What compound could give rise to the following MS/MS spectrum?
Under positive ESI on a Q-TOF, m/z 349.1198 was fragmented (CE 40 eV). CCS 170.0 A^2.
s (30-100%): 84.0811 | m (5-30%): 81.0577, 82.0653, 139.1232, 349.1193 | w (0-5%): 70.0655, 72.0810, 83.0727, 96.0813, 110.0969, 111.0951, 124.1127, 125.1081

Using [M+H]+, the arithmetic 349.1198 - 1.0073 gives 348.1125 Da for M.
Mass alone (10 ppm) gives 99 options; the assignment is C15H19F3N2O2S, error +1.7 ppm, RDBE 6.
Peak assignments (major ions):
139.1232 C8H15N2+, loss of C7H5F3O2S
110.0969 C7H12N+, loss of C8H8F3NO2S
84.0811 C5H10N+, loss of C10H10F3NO2S
82.0653 C5H8N+, loss of C10H12F3NO2S
81.0577 C5H7N+, loss of C10H13F3NO2S
Substructure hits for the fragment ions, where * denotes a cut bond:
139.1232 *N1CC2CCCN2CC1C
110.0969 *C(C)CN1CCCC1*
Correct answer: C1CCC2CN(S(=O)(=O)c3ccccc3C(F)(F)F)C(C)CN12 with formula C15H19F3N2O2S
